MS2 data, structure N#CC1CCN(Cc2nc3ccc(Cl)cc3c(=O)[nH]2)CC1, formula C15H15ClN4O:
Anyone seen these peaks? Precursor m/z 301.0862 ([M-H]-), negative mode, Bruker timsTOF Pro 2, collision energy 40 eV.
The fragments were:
149.9990(23); 169.0275(26); 177.9945(33); 179.0016(57); 191.0017(25); 192.0096(999); 193.0170(480); 197.0593(33); 205.0172(36); 208.0288(55); 218.0128(147); 220.0282(284); 232.0281(91); 274.0754(54); 301.0862(576)
